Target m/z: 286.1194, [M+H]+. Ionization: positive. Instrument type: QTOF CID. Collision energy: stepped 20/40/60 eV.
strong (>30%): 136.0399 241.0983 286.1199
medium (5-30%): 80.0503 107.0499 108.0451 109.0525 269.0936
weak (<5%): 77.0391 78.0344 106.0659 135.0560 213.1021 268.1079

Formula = C15H15N3O3
Smiles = Cn1ccc(C(=O)Nc2ccc(CC(N)=O)cc2)cc1=O
